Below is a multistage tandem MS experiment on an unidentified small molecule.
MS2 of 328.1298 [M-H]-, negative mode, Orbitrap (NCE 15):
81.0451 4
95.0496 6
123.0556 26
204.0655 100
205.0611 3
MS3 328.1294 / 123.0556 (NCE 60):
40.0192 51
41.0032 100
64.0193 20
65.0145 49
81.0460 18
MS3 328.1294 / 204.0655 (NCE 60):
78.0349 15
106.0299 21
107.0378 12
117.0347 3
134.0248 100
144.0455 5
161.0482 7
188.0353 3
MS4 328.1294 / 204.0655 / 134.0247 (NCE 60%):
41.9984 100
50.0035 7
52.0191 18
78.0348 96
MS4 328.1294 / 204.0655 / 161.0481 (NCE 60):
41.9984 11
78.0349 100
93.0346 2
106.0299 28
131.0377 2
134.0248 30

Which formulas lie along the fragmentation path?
C17H18N3O4-, minus C11H11NO3 gives C6H7N2O-
C17H18N3O4-, minus C6H8N2O gives C11H10NO3-, minus C4H6O gives C7H4NO2-
C17H18N3O4-, minus C6H8N2O gives C11H10NO3-, minus C2H3O gives C9H7NO2-
1. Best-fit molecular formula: C17H19N3O4
2. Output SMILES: O=C(CCC(=O)Nc1ccc(OC)cc1)NN=Cc1ccc(C)o1
